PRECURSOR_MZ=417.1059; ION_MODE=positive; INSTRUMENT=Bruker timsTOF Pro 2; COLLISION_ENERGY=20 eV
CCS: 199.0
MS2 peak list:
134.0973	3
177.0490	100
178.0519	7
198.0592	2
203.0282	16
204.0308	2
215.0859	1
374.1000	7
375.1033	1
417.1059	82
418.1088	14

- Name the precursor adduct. [M+H]+
- Identify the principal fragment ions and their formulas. 203.0282 C10H7N2OS+, 177.0490 C9H9N2S+
- Which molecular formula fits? C19H20N4O3S2
- What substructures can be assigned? sulfonamide; urea; benzene ring; thiazole
- What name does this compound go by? 1-{[4-(dimethylsulfamoyl)phenyl]methyl}-3-(5-phenyl-1,3-thiazol-2-yl)urea
- Suggested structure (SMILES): CN(C)S(=O)(=O)c1ccc(CNC(=O)Nc2ncc(-c3ccccc3)s2)cc1
